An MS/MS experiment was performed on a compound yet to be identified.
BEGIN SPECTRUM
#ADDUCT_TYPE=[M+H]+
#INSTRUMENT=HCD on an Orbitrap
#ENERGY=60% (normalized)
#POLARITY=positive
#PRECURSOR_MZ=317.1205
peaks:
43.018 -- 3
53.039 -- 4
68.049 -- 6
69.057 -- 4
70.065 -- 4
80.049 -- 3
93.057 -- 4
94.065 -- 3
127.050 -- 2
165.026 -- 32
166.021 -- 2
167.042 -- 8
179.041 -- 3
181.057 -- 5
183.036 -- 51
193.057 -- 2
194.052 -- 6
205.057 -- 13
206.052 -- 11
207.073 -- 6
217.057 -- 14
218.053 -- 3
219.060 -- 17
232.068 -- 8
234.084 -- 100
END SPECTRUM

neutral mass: 316.1136
precursor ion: C16H15F2N4O+
diagnostic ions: 70.065 = pyrrolinium (proline/pyrrolidine immonium)
formula: C16H14F2N4O
smiles: c1(N2CCCC2c2cc(C)on2)cnc2cc(F)c(F)cc2n1
